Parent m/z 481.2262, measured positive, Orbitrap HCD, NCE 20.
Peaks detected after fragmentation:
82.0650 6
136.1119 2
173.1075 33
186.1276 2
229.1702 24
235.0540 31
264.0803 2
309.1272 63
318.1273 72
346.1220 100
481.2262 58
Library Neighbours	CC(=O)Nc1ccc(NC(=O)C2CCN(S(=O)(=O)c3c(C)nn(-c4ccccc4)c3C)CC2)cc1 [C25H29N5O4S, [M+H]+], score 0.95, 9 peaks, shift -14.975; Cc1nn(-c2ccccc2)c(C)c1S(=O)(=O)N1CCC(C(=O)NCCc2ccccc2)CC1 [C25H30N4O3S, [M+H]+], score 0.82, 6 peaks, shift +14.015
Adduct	[M+H]+
Neutral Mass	480.2195
Formula	C26H32N4O3S
Fragments	346.1220 C17H20N3O3S+, 318.1273 C16H20N3O2S+, 229.1702 C15H21N2+, 173.1075 C11H13N2+, 82.0650 C5H8N+
Name	1-[(3,5-DIMETHYL-1-PHENYL-1H-PYRAZOL-4-YL)SULFONYL]-N-(2,4,6-TRIMETHYLPHENYL)PIPERIDINE-4-CARBOXAMIDE
Smiles	Cc1cc(C)c(NC(=O)C2CCN(S(=O)(=O)c3c(C)nn(-c4ccccc4)c3C)CC2)c(C)c1
